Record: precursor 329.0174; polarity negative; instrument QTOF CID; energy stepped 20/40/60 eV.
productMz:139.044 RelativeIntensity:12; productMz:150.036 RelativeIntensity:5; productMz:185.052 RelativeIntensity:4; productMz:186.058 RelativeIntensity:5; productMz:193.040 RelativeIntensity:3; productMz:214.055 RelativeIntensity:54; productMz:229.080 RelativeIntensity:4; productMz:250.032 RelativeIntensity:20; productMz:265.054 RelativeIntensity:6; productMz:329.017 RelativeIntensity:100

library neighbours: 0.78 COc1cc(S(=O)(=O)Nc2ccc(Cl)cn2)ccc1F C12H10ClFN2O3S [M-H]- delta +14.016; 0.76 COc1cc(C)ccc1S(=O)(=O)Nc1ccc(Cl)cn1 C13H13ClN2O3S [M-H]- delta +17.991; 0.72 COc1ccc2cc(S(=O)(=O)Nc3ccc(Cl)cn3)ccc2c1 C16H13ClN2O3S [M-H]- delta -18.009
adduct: [M-H]-
neutral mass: 330.0241
formula: C13H12ClFN2O3S
smiles: COc1ccc(S(=O)(=O)Nc2ncccc2Cl)c(C)c1F
